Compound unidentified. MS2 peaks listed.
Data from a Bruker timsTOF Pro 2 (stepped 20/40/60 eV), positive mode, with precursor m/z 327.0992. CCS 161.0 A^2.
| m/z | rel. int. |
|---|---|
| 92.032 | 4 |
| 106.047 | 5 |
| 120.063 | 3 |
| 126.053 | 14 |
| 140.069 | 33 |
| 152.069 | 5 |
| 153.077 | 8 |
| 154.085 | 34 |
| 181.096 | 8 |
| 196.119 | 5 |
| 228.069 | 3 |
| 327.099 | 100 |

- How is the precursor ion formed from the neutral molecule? [M+H]+
- Enter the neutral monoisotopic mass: 326.0912
- Looking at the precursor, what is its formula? C12H18F3N2O3S+
- For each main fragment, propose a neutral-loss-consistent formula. 196.119 C8H15F3N2+; 181.096 C7H12F3N2+; 154.085 C6H11F3N+; 140.069 C5H9F3N+; 126.053 C4H7F3N+
- State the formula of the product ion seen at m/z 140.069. C5H9F3N+
- Mass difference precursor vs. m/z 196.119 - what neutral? C4H3O3S
- Deduce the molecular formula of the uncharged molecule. C12H17F3N2O3S
- RDBE: 4
- Substructures: tertiary amine; sulfonamide; piperazine; furan; trifluoromethyl
- Annotation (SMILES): CC1CN(S(=O)(=O)c2ccoc2)CC(C)N1CC(F)(F)F
